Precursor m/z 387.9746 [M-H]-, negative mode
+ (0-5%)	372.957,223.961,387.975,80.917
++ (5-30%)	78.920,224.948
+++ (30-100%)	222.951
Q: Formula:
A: C16H12BrN3O2S
Q: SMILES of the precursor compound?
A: COc1ccc(-c2nsc(NC(=O)c3ccccc3Br)n2)cc1
Q: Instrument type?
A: Bruker timsTOF Pro 2
Q: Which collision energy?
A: 40 eV
Q: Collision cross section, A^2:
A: 185.3
